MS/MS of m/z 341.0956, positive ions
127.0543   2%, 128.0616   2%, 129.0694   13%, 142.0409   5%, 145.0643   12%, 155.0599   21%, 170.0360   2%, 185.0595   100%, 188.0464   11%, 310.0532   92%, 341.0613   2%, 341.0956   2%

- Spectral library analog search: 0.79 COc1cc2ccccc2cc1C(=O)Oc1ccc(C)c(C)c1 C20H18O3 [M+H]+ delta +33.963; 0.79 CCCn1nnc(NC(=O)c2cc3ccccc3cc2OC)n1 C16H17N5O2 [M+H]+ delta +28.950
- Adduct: [M+H]+
- Determine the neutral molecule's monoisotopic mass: 340.0882
- Top-ranked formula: C18H16N2O3S
- Connectivity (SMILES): CNC(=O)c1ccsc1NC(=O)c1cc2ccccc2cc1OC
- Instrument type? Orbitrap ID-X
- Collision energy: merged NCE 15/20/60
